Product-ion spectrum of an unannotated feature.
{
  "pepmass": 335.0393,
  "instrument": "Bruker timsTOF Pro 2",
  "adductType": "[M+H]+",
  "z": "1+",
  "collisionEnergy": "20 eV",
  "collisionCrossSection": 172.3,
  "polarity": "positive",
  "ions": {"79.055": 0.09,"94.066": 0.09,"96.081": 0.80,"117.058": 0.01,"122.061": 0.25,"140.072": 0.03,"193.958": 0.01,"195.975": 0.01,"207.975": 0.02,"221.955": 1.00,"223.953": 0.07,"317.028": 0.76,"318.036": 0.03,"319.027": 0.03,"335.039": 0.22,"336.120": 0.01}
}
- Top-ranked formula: C15H15BrN2O2
- Output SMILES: O=C(c1cc2c(Br)cccc2[nH]1)N1CC(O)C2(CC2)C1
